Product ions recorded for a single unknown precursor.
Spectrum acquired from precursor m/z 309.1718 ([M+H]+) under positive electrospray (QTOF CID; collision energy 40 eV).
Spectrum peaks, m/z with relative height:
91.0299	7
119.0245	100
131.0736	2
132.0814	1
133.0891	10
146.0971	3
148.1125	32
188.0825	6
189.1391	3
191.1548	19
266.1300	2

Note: [M+H]+ assumed; M = 309.1718 - 1.0073 = 308.1645 Da.
24 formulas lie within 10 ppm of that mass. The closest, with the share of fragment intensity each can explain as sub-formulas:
C15H21FN4O2 -1.1 ppm, 95%
C18H20N4O +2.6 ppm, 96%
C16H25N2O2P -2.7 ppm, 92%
C15H24N4OS -8.3 ppm, 95%
Most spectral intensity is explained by C18H20N4O; it sits at +2.6 ppm with RDBE 11.
Fragments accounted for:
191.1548 C12H19N2+, loss of C6H2N2O
188.0825 C10H10N3O+, loss of C8H11N
148.1125 C10H14N+, loss of C8H7N3O
133.0891 C9H11N+, loss of C9H10N3O
119.0245 C6H3N2O+, loss of C12H18N2
91.0299 C5H3N2+, loss of C13H18N2O
Bond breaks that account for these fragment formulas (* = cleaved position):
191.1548 *N1CCN(c2cc(C)ccc2C)CC1
188.0825 *CCN(CC*)C(=O)c1c[nH]c(C#N)c1
119.0245 *C(=O)c1c[nH]c(C#N)c1
91.0299 *c1c[nH]c(C#N)c1
The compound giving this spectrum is 4-[4-(2,5-dimethylphenyl)piperazine-1-carbonyl]-1H-pyrrole-2-carbonitrile, C18H20N4O, SMILES Cc1ccc(C)c(N2CCN(C(=O)c3c[nH]c(C#N)c3)CC2)c1.
